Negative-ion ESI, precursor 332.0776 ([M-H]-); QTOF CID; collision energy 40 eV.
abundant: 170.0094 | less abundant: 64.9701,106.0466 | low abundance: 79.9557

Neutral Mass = 333.0846
Formula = C14H17F2NO4S
Precursor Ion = C14H16F2NO4S-
Groups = carboxylic acid, sulfonamide, benzene ring, pyrrolidine
Smiles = CC(C)c1ccc(C(=O)O)cc1S(=O)(=O)N1CC(F)C(F)C1
